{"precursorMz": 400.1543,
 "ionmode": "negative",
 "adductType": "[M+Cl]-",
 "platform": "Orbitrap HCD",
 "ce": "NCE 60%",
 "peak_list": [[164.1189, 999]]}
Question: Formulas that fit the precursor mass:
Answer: C12H24F5N5O2 (-0.3 ppm), C20H23N5O2 (-0.8 ppm), C19H27NO6 (+2.9 ppm); 20 CHNOPSFCl formulas within 5 ppm
Question: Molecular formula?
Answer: C20H23N5O2
Question: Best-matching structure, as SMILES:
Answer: Cc1cc(C2CCCN(C(=O)Cn3cc(C(N)=O)c4ccccc43)C2)n[nH]1
